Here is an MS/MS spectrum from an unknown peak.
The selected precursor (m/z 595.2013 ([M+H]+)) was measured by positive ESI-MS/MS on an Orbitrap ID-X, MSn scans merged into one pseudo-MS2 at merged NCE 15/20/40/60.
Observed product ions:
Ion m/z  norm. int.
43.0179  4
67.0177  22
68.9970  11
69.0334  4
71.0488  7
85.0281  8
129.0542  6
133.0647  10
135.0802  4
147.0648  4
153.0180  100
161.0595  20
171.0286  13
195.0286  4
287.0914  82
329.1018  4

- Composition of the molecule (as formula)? C28H34O14
- Chemical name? Poncirin
- SMILES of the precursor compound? COc1ccc(C2CC(=O)c3c(O)cc(OC4OC(CO)C(O)C(O)C4OC4OC(C)C(O)C(O)C4O)cc3O2)cc1
- Taxonomic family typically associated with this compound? Rutaceae
